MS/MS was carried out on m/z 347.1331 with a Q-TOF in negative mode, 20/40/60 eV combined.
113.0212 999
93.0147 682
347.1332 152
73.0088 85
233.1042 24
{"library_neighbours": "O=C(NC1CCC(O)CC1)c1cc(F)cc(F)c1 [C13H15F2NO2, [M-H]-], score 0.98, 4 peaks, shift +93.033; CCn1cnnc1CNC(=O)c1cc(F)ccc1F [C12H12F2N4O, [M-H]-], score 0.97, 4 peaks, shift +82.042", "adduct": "[M-H]-", "formula": "C17H18F2N4O2", "fragments": "113.0212 C6H3F2-, 93.0147 C6H2F-, 73.0088 C6H-", "rdbe": "10", "smiles": "CN1C(=O)CCC(NC(=O)c2c(F)cccc2F)C1c1ccnn1C"}
